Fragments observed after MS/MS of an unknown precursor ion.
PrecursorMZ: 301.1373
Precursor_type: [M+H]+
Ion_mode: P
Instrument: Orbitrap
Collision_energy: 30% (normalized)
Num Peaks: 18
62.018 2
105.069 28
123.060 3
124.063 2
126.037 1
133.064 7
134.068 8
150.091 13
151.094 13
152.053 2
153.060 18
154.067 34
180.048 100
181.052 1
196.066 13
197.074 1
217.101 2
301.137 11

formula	C17H20N2OS
smiles	c1(CNC(=O)c2cc3c(s2)N(C)CCC3)ccc(C)cc1
name	7-METHYL-N-[(4-METHYLPHENYL)METHYL]-4H,5H,6H,7H-THIENO[2,3-B]PYRIDINE-2-CARBOXAMIDE
